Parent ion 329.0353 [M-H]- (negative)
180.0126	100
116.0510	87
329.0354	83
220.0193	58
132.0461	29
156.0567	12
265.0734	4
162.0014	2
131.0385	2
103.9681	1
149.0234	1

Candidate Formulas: C13H18Cl2F2OS (+0.7 ppm), C14H10N4O4S (+0.9 ppm), C21H11ClO2 (-6.6 ppm), C8H10ClF3N6O3 (-8.9 ppm), C11H20Cl2N2OS2 (+9.6 ppm); 102 CHNOPSFCl formulas within 10 ppm
Formula: C14H10N4O4S
Precursor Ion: C14H9N4O4S-
Fragments: 220.0193 C9H6N3O2S-; 180.0126 C8H6NO2S-; 116.0510 C8H6N-
Groups: nitrile, sulfonamide, benzene ring, furan
Smiles: Cc1cc(C#N)ccc1S(=O)(=O)Nc1nnc(-c2ccco2)o1
Instrument: Bruker timsTOF Pro 2
Collision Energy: 20/40/60 eV combined
Ccs: 173.0
